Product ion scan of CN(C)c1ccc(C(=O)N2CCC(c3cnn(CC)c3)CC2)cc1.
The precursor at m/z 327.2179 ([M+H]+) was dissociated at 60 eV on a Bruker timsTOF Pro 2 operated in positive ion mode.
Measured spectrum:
ions:
  - [148.076, 100]
  - [120.081, 38]
  - [118.066, 8]
  - [109.077, 19]
  - [105.058, 35]
  - [104.050, 15]
  - [93.070, 6]
  - [91.055, 23]
  - [81.046, 12]
  - [80.050, 7]
  - [79.055, 19]
  - [77.039, 31]
CCS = 188.5
